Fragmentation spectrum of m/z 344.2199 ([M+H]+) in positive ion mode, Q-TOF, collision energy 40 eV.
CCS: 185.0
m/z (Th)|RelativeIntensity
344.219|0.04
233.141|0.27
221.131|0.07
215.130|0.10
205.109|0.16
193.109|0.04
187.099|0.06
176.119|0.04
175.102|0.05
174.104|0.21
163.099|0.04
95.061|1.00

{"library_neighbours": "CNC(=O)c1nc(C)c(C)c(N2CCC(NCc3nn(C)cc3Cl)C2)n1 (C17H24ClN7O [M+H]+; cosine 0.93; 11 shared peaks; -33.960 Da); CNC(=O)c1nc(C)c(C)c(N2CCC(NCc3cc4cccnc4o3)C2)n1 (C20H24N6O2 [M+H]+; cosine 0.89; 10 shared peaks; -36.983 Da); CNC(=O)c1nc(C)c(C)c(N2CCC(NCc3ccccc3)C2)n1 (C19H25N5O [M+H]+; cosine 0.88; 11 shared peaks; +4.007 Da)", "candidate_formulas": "C17H25N7O (+1.6 ppm), C17H33N3S2 (+3.0 ppm), C12H31FN5O3P (-6.5 ppm), C10H30N7O4P (+8.5 ppm); 24 CHNOPSFCl formulas within 10 ppm", "formula": "C17H25N7O", "groups": "amide; secondary amine; pyrrolidine; pyrazole; pyrimidine", "smiles": "C1CC(NCc2ccn(C)n2)CN1c1nc(C(=O)NC)nc(C)c1C", "name": "N,4,5-trimethyl-6-[(3R)-3-{[(1-methyl-1H-pyrazol-3-yl)methyl]amino}pyrrolidin-1-yl]pyrimidine-2-carboxamide"}
